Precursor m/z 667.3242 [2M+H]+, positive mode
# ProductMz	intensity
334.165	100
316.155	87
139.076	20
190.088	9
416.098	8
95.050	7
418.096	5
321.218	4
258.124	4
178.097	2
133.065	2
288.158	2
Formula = C18H23NO5
Rdbe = 8
Smiles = O=C(NCC(C(=O)O)C1CCOCC1)C1COc2ccccc2C1
Name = 3-[(3,4-dihydro-2H-1-benzopyran-3-yl)formamido]-2-(oxan-4-yl)propanoic acid
Instrument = Bruker timsTOF Pro 2
Collision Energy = 20/40/60 eV combined
Ccs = 250.1
